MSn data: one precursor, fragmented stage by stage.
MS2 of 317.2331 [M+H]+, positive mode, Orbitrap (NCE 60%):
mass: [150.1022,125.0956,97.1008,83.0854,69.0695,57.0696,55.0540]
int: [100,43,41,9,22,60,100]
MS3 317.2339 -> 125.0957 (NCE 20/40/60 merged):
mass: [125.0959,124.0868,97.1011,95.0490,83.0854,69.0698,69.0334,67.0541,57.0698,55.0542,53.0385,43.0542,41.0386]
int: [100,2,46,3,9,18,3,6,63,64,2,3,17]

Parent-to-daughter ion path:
C18H29N4O+ -(C10H16N4)-> C8H13O+
{"formula": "C18H28N4O", "smiles": "Cc1cc(C)nc(N2CCN(C(=O)C3C(C)(C)C3(C)C)CC2)n1", "name": "4,6-dimethyl-2-[4-(2,2,3,3-tetramethylcyclopropanecarbonyl)piperazin-1-yl]pyrimidine"}
